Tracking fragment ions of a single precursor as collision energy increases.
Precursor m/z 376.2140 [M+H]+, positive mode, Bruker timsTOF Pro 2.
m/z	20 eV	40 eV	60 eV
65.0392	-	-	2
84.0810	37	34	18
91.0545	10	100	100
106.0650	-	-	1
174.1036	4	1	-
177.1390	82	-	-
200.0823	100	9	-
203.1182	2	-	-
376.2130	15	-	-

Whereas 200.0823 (C11H10N3O+) is the most intense fragment under gentle conditions, 91.0545 (C7H7+) prevails under harsh ones.
fragments	200.0823 C11H10N3O+, 177.1390 C11H17N2+, 91.0545 C7H7+, 84.0810 C5H10N+
formula	C22H25N5O
smiles	O=C(Nc1ccn(Cc2ccccc2)n1)N1CCCC(Nc2ccccc2)C1
name	N-(1-benzyl-1H-pyrazol-3-yl)-3-(phenylamino)piperidine-1-carboxamide
